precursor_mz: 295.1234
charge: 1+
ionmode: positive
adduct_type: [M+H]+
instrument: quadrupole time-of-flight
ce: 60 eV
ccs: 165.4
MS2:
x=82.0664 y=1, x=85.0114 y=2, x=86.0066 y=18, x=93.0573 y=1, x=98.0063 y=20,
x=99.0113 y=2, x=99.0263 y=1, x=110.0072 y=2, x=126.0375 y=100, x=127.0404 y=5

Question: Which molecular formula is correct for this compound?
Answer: C13H18N4O2S
Question: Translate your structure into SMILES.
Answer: CCc1onc(C)c1NC(=O)NC(C)(C)c1nccs1
